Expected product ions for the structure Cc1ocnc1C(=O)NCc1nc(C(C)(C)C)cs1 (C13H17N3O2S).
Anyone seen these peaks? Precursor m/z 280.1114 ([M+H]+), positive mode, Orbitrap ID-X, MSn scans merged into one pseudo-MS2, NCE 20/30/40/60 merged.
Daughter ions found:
55.054|0.15,65.039|0.11,79.054|0.14
99.026|0.54,108.081|0.10,113.042|0.28
154.069|1.00,280.112|0.39
